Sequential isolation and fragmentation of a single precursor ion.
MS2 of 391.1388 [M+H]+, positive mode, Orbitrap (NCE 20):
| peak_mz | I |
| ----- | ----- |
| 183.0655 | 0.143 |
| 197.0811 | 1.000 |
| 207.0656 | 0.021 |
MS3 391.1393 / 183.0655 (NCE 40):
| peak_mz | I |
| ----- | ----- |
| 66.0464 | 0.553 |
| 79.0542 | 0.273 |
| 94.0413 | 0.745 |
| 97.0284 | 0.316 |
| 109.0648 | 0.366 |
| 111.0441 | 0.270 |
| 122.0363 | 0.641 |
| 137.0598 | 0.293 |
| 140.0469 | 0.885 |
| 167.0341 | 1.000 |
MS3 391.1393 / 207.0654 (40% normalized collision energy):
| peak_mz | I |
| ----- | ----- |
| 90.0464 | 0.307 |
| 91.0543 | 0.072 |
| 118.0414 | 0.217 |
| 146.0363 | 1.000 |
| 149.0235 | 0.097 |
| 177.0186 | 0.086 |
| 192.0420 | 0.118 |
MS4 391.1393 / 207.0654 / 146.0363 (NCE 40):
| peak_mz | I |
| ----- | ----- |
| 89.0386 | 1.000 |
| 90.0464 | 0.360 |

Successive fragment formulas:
C20H23O8+, minus C11H12O4 gives C9H11O4+
C20H23O8+, minus C9H12O4 gives C11H11O4+, minus C2H5O2 gives C9H6O2+
{"formula": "C20H22O8", "smiles": "COc1cc2c(c(OC)c1OC)OCC1c3cc(O)c(OC)c(OC)c3OC21", "name": "challenge-224"}
